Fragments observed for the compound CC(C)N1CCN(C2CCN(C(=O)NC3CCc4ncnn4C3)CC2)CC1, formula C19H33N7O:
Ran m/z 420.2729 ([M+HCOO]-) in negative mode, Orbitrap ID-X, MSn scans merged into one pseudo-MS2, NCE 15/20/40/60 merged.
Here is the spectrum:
41.998 216 CNO-
44.998 999
120.057 112 C6H6N3-
162.042 29 C6H4N5O-
163.063 161 C7H7N4O-
336.183 342
374.267 543 C19H32N7O-
